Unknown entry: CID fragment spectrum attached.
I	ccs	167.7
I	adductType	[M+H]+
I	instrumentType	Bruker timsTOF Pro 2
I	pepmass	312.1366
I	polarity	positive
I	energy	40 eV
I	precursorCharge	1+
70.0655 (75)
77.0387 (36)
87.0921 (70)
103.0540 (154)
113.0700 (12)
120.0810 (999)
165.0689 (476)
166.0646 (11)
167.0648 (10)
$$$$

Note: [M+H]+ assumed; M = 312.1366 - 1.0073 = 311.1293 Da.
At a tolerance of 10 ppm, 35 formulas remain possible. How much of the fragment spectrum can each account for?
C15H14FN7 -0.5 ppm, 99%
C14H21N3O3S -3.3 ppm, 100%
C12H15F2N7O -4.1 ppm, 100%
C10H17N9OS +5.3 ppm, 100%
C17H17N3O3 +7.5 ppm, 99%
Fragment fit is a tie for C14H21N3O3S and C12H15F2N7O. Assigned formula C14H21N3O3S (-3.3 ppm, RDBE 6).
Which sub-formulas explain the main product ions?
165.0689 C5H13N2O2S+, loss of C9H9NO
120.0810 C8H10N+, loss of C6H12N2O3S; phenylalanine immonium
103.0540 C8H7+, loss of C6H15N3O3S
87.0921 C4H11N2+, loss of C10H11NO3S
77.0387 C6H5+, loss of C8H17N3O3S; phenyl
70.0655 C4H8N+, loss of C10H14N2O3S; pyrrolinium (proline/pyrrolidine immonium)
Explained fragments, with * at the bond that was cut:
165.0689 *N1CCC(NS(C)(=O)=O)C1
120.0810 *C(N)Cc1ccccc1
103.0540 *C(*)Cc1ccccc1
87.0921 *NC1CCN(*)C1
Answer: N-[1-(2-amino-3-phenylpropanoyl)pyrrolidin-3-yl]methanesulfonamide; C14H21N3O3S; C1CC(NS(C)(=O)=O)CN1C(=O)C(N)Cc1ccccc1
